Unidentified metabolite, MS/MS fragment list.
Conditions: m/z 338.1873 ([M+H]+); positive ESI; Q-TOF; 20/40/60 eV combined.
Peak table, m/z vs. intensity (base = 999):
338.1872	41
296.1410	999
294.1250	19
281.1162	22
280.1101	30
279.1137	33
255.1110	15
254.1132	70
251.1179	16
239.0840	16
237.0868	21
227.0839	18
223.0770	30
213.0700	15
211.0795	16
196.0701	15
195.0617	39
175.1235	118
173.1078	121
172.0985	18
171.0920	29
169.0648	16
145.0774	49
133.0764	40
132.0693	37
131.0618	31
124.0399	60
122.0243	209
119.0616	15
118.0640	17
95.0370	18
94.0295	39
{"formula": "C20H23N3O2", "smiles": "n1cc(C(=O)N2CCN(C3CC3)c3ccccc32)ccc1OC(C)C"}
